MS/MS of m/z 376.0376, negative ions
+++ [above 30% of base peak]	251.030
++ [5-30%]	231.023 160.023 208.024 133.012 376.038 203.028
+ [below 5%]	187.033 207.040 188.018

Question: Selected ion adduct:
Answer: [M-H]-
Question: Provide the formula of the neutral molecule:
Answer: C14H11F4N3O3S
Question: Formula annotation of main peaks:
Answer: 251.030 C11H8FN2O2S-; 231.023 C11H7N2O2S-; 160.023 C9H6NS-
Question: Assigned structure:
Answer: O=C(Cn1c(-c2ccccc2F)csc1=O)NC(=O)NCC(F)(F)F
Question: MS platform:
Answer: Bruker timsTOF Pro 2
Question: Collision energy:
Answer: 20/40/60 eV combined
Question: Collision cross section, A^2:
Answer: 174.8
